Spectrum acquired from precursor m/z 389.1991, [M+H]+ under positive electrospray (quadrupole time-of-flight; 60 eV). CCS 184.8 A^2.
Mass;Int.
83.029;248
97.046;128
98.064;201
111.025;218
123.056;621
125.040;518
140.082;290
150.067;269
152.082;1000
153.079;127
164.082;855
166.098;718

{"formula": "C20H25FN4O3", "smiles": "CCC(Oc1ccccc1F)C(=O)N1CCN(c2nc(C)cc(OC)n2)CC1"}
